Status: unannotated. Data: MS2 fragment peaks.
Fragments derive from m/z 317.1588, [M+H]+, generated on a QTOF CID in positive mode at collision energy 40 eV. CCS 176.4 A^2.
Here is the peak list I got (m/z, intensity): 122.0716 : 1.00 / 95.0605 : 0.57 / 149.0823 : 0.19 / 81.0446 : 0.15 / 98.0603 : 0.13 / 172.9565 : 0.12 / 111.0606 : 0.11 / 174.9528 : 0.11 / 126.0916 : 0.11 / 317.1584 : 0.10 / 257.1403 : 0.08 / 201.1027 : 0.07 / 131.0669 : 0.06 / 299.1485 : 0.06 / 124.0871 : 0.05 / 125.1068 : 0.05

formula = C14H19F3N4O
groups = amide, aniline nitrogen, pyrrolidine, pyrimidine, trifluoromethyl
smiles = CNc1nc(C)cc(C(=O)N2CCC(C(F)(F)F)C2(C)C)n1
